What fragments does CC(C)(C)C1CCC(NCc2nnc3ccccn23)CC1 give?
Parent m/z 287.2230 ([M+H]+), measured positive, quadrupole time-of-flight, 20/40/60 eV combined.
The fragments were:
ms2 <- data.frame(Mz = c(287.2234, 168.1750, 132.0562, 120.0561, 93.0457, 78.0347),
  RelativeIntensity = c(188, 117, 224, 999, 119, 50))
CCS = 175.8
